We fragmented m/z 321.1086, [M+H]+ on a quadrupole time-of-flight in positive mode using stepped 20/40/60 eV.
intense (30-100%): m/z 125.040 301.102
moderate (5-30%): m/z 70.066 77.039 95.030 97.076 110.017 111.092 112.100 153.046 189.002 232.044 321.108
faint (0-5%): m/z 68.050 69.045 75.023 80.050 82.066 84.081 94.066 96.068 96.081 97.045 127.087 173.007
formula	C13H18F2N2O3S
fragments	301.102 C13H18FN2O3S+, 189.002 C7H6FO3S+, 125.040 C7H6FO+, 112.100 C6H12N2+, 95.030 C6H4F+
diagnostic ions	77.039 = phenyl
groups	methoxy, secondary amine, sulfonamide, benzene ring, aryl fluoride
smiles	C1NCCN(S(=O)(=O)c2ccc(F)c(OC)c2)CC1(C)F
